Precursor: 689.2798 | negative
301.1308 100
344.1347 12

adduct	[2M-H]-
formula	C16H19N5O4
fragments	301.1308 C15H17N4O3-
name	2-[(1-cyclopentyl-2-oxo-2,3-dihydro-1H-1,3-benzodiazol-5-yl)formamido]propanediamide
smiles	NC(=O)C(NC(=O)c1ccc2c(c1)[nH]c(=O)n2C1CCCC1)C(N)=O
instrument	Bruker timsTOF Pro 2
collision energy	40 eV
ccs	259.2
